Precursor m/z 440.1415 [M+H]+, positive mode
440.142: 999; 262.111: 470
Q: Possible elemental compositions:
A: C11H28ClFN7O4PS (+2.0 ppm), C26H18FN3O3 (+2.3 ppm), C23H23Cl2N5 (+2.7 ppm), C26H18F5N (-3.9 ppm), C15H32ClFNO6PS (-4.2 ppm); 122 CHNOPSFCl formulas within 5 ppm
Q: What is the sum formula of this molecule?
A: C23H23Cl2N5
Q: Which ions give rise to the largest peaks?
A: 262.111 C14H17ClN3+
Q: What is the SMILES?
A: CN(CCNc1ccnc2cc(Cl)ccc12)CCNc1ccnc2cc(Cl)ccc12
Q: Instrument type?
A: Orbitrap ID-X
Q: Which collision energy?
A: NCE 20
